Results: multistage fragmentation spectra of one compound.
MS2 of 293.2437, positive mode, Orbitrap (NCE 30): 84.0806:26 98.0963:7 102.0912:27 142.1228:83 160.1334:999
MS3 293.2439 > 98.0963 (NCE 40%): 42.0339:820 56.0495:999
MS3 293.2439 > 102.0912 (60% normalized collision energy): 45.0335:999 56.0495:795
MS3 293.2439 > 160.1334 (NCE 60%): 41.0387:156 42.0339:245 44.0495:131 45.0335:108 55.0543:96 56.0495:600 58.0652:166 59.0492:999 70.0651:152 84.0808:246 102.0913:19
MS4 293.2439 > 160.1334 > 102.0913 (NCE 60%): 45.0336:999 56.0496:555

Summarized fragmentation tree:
C14H33N2O4+ -(C8H21NO4)-> C6H12N+
C14H33N2O4+ -(C9H21NO3)-> C5H12NO+
C14H33N2O4+ -(C6H15NO2)-> C8H18NO2+ -(C3H6O)-> C5H12NO+
Adduct	[M+H]+
Formula	C14H32N2O4
Smiles	CC(O)CN(CCN(CC(C)O)CC(C)O)CC(C)O
